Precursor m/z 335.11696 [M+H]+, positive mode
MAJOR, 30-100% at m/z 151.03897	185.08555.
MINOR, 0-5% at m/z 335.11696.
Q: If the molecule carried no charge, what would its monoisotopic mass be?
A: 334.1100
Q: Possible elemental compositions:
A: C15H18N4O3S (-0.8 ppm), C15H24ClO4P (-1.2 ppm), C17H19ClF4 (-4.4 ppm); 38 CHNOPSFCl formulas within 5 ppm
Q: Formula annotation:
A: C15H18N4O3S
Q: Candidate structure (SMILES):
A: COc1ccc(C(=O)N2CCN(c3nnc(C)s3)CC2)c(O)c1
Q: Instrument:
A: Orbitrap ID-X
Q: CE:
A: 20% (normalized)
